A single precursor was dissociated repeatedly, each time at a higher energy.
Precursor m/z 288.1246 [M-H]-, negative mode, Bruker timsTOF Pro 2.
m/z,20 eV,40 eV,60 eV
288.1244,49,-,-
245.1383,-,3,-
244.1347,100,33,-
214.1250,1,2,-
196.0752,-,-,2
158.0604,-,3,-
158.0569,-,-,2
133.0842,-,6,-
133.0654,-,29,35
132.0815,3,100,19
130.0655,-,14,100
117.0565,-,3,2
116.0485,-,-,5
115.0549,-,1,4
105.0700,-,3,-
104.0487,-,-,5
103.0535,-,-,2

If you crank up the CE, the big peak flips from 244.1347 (C15H18NO2-) to 130.0655 (C9H8N-).
Fragments: 244.1347 C15H18NO2-; 133.0654 C9H9O-; 132.0815 C9H10N-; 130.0655 C9H8N-
Formula: C16H19NO4
Smiles: O=C(O)c1cccc2c1CCN(C(=O)C1CCOCC1)C2
